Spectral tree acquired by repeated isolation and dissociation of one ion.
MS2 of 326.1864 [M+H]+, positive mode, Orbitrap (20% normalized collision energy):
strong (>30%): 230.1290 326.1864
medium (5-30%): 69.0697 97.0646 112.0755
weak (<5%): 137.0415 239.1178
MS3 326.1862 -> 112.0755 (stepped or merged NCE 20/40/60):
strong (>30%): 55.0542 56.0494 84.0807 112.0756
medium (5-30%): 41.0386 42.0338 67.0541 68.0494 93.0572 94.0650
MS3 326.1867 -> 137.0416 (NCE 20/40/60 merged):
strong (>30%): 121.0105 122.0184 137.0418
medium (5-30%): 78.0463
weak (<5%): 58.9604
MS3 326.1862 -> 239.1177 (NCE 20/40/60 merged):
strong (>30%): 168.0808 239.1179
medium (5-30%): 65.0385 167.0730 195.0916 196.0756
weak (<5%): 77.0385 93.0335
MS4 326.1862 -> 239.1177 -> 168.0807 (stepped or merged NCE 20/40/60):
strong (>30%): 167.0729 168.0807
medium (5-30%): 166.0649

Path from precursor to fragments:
C19H24N3O2+ -(C13H14N2O)-> C6H10NO+
formula	C19H23N3O2
smiles	O=C(C1CCCC1)N1CCC(c2noc(-c3ccccc3)n2)CC1
name	1-CYCLOPENTANECARBONYL-4-(5-PHENYL-1,2,4-OXADIAZOL-3-YL)PIPERIDINE
